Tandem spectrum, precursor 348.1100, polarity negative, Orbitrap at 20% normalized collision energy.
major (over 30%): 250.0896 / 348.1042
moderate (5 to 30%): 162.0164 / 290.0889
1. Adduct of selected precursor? [M-H]-
2. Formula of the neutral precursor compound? C18H23NO2S2
3. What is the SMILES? CC(O)(CNC(=O)C1(c2cccs2)CCCC1)Cc1ccsc1
